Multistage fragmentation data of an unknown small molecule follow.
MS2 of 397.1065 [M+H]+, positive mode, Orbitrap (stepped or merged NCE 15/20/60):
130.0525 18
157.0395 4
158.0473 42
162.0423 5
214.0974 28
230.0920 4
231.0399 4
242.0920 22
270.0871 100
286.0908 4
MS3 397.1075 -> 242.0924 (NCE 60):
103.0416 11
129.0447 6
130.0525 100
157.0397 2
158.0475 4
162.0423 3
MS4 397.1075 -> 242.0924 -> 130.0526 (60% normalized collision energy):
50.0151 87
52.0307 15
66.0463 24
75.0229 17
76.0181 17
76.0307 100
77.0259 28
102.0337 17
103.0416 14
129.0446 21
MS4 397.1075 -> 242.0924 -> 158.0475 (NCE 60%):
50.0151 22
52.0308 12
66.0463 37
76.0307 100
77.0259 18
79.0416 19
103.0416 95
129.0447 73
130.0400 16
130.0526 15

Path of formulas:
C20H18ClN4O3+ -(C7H6ClNO)-> C13H12N3O2+ -(C5H6NO2)-> C8H6N2+
C20H18ClN4O3+ -(C7H6ClNO)-> C13H12N3O2+ -(C4H6NO)-> C9H6N2O+
1. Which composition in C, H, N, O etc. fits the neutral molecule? C20H17ClN4O3
2. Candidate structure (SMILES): O=C(Cn1c(=O)cnc2cc(C(=O)NC3CC3)ccc21)Nc1ccc(Cl)cc1
